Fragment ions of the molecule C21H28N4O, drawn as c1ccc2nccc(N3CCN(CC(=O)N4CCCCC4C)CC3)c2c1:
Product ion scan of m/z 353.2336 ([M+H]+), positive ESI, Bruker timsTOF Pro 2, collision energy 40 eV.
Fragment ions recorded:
Product m/z = 70.0659 112.1127 130.0657 143.0736 157.0772 169.0766 171.0923 183.0923 210.1609 211.1109 226.1344 353.2341
RA = 68 40 63 97 86 51 333 289 27 152 999 200
assignment = [C4H8N+] [C7H14N+] [C9H8N+] - [C10H9N2+] [C11H9N2+] [C11H11N2+] [C12H11N2+] [C11H20N3O+] - [C14H16N3+] [C21H29N4O+]
